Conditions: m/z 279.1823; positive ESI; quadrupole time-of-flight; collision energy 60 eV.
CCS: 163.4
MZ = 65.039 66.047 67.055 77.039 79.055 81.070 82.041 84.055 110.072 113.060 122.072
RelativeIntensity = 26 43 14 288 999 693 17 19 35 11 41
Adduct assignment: [M+H]+. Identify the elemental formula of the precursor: C14H23N4O2+. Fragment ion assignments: 122.072 C6H8N3+; 110.072 C5H8N3+; 81.070 C6H9+; 79.055 C6H7+; 77.039 C6H5+; 66.047 C5H6+. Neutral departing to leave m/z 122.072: C8H15NO2. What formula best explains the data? C14H22N4O2. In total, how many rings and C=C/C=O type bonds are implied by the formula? 6. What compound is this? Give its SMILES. COCCC1(C(=O)NCc2nncn2C2CC2)CCC1.
